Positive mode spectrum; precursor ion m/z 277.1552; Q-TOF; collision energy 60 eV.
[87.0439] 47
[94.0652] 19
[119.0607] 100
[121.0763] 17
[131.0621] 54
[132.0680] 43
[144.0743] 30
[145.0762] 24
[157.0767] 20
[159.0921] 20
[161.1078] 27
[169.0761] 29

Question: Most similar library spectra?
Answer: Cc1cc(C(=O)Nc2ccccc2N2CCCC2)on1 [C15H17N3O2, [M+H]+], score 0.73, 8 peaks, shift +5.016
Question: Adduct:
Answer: [M+H]+
Question: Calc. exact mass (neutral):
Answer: 276.1474
Question: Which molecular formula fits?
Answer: C15H20N2O3
Question: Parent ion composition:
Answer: C15H21N2O3+
Question: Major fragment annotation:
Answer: 169.0761 C11H9N2+, 132.0680 C8H8N2+, 131.0621 C8H7N2+, 119.0607 C7H7N2+, 87.0439 C4H7O2+
Question: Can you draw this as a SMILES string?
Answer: O=C(Nc1ccccc1N1CCCC1)C1COCCO1
